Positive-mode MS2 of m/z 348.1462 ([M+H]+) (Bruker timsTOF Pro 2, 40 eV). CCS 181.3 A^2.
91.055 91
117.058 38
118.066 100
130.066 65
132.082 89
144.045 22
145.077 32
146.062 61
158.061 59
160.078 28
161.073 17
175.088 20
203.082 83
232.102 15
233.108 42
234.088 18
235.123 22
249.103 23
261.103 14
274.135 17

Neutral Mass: 347.1382
Formula: C19H17N5O2
Name: 1-[1-(3-methylphenyl)-1H-1,2,3-triazole-4-carbonyl]-2,3,4,5-tetrahydro-1H-1,4-benzodiazepin-5-one
Smiles: Cc1cccc(-n2cc(C(=O)N3CCNC(=O)c4ccccc43)nn2)c1
